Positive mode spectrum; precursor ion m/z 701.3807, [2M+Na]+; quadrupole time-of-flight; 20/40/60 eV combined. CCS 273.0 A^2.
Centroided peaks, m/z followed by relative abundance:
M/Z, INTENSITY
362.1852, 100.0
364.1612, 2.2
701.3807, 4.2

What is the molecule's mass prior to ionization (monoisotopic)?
339.1947
Neutral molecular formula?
C20H25N3O2
double_bond_equivalents:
10
